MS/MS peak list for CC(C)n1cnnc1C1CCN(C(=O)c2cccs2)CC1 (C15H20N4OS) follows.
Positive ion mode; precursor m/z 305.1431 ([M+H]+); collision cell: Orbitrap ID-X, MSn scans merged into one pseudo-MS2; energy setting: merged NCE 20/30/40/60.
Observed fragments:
Product m/z, RelativeIntensity
82.9949, 58
108.0555, 53
110.9898, 999
120.0555, 23
136.0868, 127
151.0977, 21
179.0927, 197
221.1398, 149
263.0962, 329
305.1432, 578
